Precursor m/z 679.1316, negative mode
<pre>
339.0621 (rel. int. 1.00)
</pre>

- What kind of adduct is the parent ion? [2M-H]-
- What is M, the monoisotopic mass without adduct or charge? 340.0693
- Proposed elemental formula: C15H14F2N2O3S
- Which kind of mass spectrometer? Bruker timsTOF Pro 2
- Collision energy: 20 eV
- CCS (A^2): 245.6
